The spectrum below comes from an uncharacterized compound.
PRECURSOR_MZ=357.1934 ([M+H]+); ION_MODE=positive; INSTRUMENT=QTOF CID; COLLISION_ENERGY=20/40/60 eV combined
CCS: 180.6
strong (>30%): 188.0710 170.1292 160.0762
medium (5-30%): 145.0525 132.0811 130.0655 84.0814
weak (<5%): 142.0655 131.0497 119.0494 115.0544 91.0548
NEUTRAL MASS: 356.1848
PRECURSOR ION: C19H25N4O3+
FRAGMENTS: 188.0710 C11H10NO2+, 170.1292 C8H16N3O+, 160.0762 C10H10NO+, 145.0525 C7H5N4+, 132.0811 C9H10N+, 130.0655 C9H8N+, 119.0494 C8H7O+, 84.0814 C5H10N+
DIAGNOSTIC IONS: 91.0548 = benzyl/tropylium, 84.0814 = tetrahydropyridinium (piperidine type)
FORMULA: C19H24N4O3
RDBE: 10
GROUPS: amide, lactam, urea, benzene ring, piperidine
SMILES: O=C(CN1CCc2ccccc2C1=O)N1CCCC(N2CCNC2=O)C1
